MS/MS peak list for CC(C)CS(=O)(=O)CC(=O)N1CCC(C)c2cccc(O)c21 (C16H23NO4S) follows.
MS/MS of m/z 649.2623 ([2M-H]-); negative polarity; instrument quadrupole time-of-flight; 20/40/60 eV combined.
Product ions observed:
[324.1290, 96]
[163.0221, 4]
[162.0907, 6]
[162.0393, 4]
[161.0285, 100]
[135.0461, 5]
[121.0326, 6]
[78.9864, 5]
[63.9651, 2]
CCS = 248.4
